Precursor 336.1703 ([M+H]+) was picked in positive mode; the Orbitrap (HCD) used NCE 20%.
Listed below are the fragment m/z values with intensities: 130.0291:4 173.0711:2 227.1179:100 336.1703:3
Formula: C20H21N3O2
Formula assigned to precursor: C20H22N3O2+
Write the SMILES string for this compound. C(=O)(c1cccc(C#N)c1)N1CCCC(COc2cccc(C)n2)C1
